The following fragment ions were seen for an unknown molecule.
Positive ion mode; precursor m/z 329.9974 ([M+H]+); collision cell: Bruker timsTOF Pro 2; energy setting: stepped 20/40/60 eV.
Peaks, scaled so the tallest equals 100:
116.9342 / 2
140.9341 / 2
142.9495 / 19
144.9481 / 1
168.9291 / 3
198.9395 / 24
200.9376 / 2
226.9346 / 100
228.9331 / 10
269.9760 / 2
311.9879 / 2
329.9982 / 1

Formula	C12H12BrNO5
Smiles	C(C(=O)O)C(C)NC(=O)c1cc2c(cc1Br)OCO2
Name	3-[(6-bromo-1,3-dioxaindan-5-yl)formamido]butanoic acid
